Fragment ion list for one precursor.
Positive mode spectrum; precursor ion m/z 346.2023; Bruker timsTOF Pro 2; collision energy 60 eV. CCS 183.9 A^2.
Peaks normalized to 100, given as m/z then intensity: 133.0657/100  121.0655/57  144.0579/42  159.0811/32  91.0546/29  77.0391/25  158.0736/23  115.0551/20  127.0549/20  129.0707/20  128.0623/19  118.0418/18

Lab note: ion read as [M+H]+, so M = 346.2023 - 1.0073 = 345.1950 Da.
Of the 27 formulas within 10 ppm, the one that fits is C20H27NO4 (+2.9 ppm, RDBE 8).
Fragment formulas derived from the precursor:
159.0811 C11H11O+, loss of C9H17NO3
158.0736 C11H10O+, loss of C9H18NO3
144.0579 C10H8O+, loss of C10H20NO3
133.0657 C9H9O+, loss of C11H19NO3
127.0549 C10H7+, loss of C10H21NO4
121.0655 C8H9O+, loss of C12H19NO3
115.0551 C9H7+, loss of C11H21NO4
91.0546 C7H7+, loss of C13H21NO4
77.0391 C6H5+, loss of C14H23NO4; phenyl
Annotation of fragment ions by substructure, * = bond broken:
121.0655 *C(=O)C1(*)CC2(CCC2)C1
91.0546 *C1(*)CC2(CCC2)C1
77.0391 *c1ccc(*)cc1
Taken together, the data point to N-[(3R,4S)-4-hydroxyoxolan-3-yl]-2-(4-methoxyphenyl)-N-methylspiro[3.3]heptane-2-carboxamide (C20H27NO4; COc1ccc(C2(C(=O)N(C)C3COCC3O)CC3(CCC3)C2)cc1).
Any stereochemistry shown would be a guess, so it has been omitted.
